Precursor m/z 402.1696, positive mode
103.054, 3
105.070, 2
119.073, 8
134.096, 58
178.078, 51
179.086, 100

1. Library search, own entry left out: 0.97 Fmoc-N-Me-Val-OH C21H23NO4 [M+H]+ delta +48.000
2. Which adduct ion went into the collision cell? [M+H]+
3. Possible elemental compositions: C12H26Cl2FN9O (+0.5 ppm), C25H23NO4 (-1.0 ppm), C19H24N5O3P (+1.6 ppm), C18H29ClN3O3P (-2.9 ppm); 54 CHNOPSFCl formulas within 5 ppm
4. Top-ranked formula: C25H23NO4
5. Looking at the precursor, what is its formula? C25H24NO4+
6. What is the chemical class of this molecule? Organic acids and derivatives > Carboxylic acids and derivatives > Amino acids, peptides, and analogues
7. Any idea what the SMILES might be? c1ccccc1CC(C(=O)O)N(C)C(=O)OCC1c2ccccc2-c2ccccc21
8. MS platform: Orbitrap ID-X
9. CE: 60% (normalized)
